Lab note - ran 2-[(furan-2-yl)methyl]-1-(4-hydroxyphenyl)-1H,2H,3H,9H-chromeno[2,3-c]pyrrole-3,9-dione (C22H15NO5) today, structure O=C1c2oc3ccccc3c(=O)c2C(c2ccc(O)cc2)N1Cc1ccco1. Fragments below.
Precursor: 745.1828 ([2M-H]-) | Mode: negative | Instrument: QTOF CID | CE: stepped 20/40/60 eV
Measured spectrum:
Dominant [> 30 %]: m/z 249.055 [C16H9O3-] 372.086 [C22H14NO5-]
Minor [≤ 5 %]: m/z 124.041 [C6H6NO2-] 221.060 [C15H9O2-]
